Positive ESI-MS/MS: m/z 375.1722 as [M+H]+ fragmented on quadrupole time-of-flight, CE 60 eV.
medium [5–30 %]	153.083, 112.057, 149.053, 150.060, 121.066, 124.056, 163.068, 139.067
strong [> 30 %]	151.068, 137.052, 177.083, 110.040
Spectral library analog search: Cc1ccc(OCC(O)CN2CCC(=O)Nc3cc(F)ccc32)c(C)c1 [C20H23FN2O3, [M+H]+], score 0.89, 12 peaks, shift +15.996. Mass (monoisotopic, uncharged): 374.1642. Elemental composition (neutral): C20H23FN2O4. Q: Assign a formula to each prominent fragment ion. 177.083 C10H10FN2+; 153.083 C8H10FN2+; 151.068 C8H8FN2+; 137.052 C7H6FN2+; 110.040 C6H5FN+. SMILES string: CCOc1ccc(OCC(O)CN2CCC(=O)Nc3cc(F)ccc32)cc1.
